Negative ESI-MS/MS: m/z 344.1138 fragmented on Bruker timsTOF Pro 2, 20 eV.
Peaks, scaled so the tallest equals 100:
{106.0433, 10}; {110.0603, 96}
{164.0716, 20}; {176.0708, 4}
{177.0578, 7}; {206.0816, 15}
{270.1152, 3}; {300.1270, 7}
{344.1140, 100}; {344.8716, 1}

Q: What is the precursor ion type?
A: [M-H]-
Q: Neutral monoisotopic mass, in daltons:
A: 345.1212
Q: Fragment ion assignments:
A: 300.1270 C17H18NO4-; 177.0578 C10H9O3-; 164.0716 C9H10NO2-; 110.0603 C6H8NO-; 106.0433 C7H6O-
Q: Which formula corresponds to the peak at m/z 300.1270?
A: C17H18NO4-
Q: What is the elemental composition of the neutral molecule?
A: C18H19NO6
Q: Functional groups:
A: carboxylic acid; amide; methoxy; benzene ring; furan
Q: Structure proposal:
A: O=C(O)c1cc(CNC(=O)C2COc3cc(OC)ccc3C2)oc1C
Q: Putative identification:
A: 5-{[(7-methoxy-3,4-dihydro-2H-1-benzopyran-3-yl)formamido]methyl}-2-methylfuran-3-carboxylic acid
